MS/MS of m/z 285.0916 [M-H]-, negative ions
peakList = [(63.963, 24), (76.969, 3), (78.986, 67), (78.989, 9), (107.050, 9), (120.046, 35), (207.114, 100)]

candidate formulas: C12H18N2O4S (+0.5 ppm), C15H15ClN4 (+1.2 ppm), C10H20F2N2OS2 (+1.3 ppm), C14H16F2O4 (-9.7 ppm); 44 CHNOPSFCl formulas within 10 ppm
formula: C12H18N2O4S
smiles: COc1ccc(CNC(=O)CN(C)S(C)(=O)=O)cc1
instrument: Bruker timsTOF Pro 2
collision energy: 20/40/60 eV combined
ccs: 168.5
